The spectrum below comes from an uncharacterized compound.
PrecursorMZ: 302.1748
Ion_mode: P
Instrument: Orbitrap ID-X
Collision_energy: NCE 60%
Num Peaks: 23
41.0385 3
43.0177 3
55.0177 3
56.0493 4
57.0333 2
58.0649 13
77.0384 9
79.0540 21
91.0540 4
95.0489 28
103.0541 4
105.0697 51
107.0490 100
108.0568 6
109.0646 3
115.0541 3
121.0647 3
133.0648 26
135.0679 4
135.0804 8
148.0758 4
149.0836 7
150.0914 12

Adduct [M+H]+ -> M = 302.1748 - 1.0073 = 301.1675 Da
Got 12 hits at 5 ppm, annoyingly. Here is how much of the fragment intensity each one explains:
C18H23NO3 -0.9 ppm, 100%
C13H24ClN5O +1.9 ppm, 89%
C12H24N5O2P +2.5 ppm, 99%
C11H23N7OS -3.2 ppm, 99%
C11H20FN7O2 +4.2 ppm, 99%
Selected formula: C18H23NO3 (error -0.9 ppm, RDBE 8).
Interpretation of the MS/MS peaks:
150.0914 C9H12NO+, loss of C9H12O2
135.0804 C9H11O+, loss of C9H13NO2
133.0648 C9H9O+, loss of C9H15NO2
107.0490 C7H7O+, loss of C11H17NO2
105.0697 C8H9+, loss of C10H15NO3
95.0489 C6H7O+, loss of C12H17NO2
79.0540 C6H7+, loss of C12H17NO3
77.0384 C6H5+, loss of C12H19NO3; phenyl
58.0649 C3H8N+, loss of C15H16O3
For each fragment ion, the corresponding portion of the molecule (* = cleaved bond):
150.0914 *NC(C)COc1ccccc1
135.0804 *C(C)COc1ccccc1
133.0648 *C(C)COc1ccccc1
107.0490 *COc1ccccc1
The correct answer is isoxsuprine, C18H23NO3, SMILES CC(COc1ccccc1)NC(C)C(O)c1ccc(O)cc1.
